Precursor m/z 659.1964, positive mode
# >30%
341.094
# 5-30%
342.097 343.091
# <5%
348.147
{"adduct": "[2M+Na]+", "formula": "C16H18N2O3S", "instrument": "Bruker timsTOF Pro 2", "collision_energy": "40 eV", "ccs": "250.1"}
